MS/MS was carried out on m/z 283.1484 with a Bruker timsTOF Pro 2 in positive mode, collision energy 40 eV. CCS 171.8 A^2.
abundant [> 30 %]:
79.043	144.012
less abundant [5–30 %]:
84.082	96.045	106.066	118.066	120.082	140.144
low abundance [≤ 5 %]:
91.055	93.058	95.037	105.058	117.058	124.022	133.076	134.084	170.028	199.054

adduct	[M+H]+
formula	C14H22N2O2S
smiles	CC(C)(C)CCN(C1CC1)S(=O)(=O)c1cccnc1
